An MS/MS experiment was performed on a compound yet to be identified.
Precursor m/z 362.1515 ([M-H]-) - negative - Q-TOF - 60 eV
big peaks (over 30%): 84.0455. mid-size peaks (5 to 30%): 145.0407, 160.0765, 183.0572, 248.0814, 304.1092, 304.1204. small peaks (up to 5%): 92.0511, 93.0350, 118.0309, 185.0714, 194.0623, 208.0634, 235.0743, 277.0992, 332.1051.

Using [M-H]-, the arithmetic 362.1515 + 1.0073 gives 363.1588 Da for M.
My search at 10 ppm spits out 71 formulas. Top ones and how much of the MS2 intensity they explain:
C21H21N3O3 +1.3 ppm, 100%
C17H25F3NO2P +3.5 ppm, 97%
C15H22N7O2P +4.2 ppm, 99%
C14H18FN9O2 +5.6 ppm, 99%
Tie-break: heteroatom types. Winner C21H21N3O3 (+1.3 ppm, RDBE 13); runner-up C15H22N7O2P needs more element kinds.
Which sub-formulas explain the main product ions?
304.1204 C19H16N2O2-, loss of C2H4NO
304.1092 C18H14N3O2-, loss of C3H6O
248.0814 C15H10N3O-, loss of C6H10O2
183.0572 C11H7N2O-, loss of C10H13NO2
160.0765 C10H10NO-, loss of C11H10N2O2
145.0407 C8H5N2O-, loss of C13H15NO2
84.0455 C4H6NO-, loss of C17H14N2O2
Likely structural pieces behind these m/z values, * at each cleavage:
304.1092 *CN(*)c1cccc(C(=O)Nc2ccccc2C(=O)NC2CC2)c1
Which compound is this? N-[2-(cyclopropylcarbamoyl)phenyl]-3-(2-oxopyrrolidin-1-yl)benzamide, C21H21N3O3, SMILES O=C(Nc1ccccc1C(=O)NC1CC1)c1cccc(N2CCCC2=O)c1.
